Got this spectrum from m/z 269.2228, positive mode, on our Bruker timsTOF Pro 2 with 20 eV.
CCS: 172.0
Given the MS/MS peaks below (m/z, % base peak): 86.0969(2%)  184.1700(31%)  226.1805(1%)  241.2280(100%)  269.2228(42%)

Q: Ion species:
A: [M+H]+
Q: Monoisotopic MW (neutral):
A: 268.2151
Q: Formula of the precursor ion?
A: C15H29N2O2+
Q: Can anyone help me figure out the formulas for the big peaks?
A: 241.2280 C14H29N2O+; 184.1700 C11H22NO+
Q: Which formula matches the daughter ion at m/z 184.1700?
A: C11H22NO+
Q: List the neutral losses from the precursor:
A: CO (carbon monoxide) to 241.2280
Q: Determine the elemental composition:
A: C15H28N2O2
Q: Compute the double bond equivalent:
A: 3
Q: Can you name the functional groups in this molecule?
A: lactam, tertiary amine, piperazine
Q: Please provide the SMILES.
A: CC1C(=O)N(C)CCN1CCCCC1CCOCC1
